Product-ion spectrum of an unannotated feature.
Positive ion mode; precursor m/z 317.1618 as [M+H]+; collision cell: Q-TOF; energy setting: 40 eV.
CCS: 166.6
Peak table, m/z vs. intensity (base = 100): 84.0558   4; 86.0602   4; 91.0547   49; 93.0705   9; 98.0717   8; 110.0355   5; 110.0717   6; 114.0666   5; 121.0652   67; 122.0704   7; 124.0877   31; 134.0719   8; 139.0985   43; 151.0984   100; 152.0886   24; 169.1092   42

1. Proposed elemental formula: C16H20N4O3
2. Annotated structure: C1(NC(=O)Cc2ccccc2OC)CCOC1c1nc(C)n[nH]1
